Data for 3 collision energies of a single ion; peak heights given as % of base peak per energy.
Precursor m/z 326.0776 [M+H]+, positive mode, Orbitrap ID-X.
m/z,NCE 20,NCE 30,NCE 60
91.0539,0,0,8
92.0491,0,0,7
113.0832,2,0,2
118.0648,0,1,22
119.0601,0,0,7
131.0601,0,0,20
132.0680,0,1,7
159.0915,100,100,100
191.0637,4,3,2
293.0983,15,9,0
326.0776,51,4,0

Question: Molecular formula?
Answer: C17H15N3S2
Question: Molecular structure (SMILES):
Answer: CCn1c(CSc2nc3ccccc3s2)nc2ccccc21
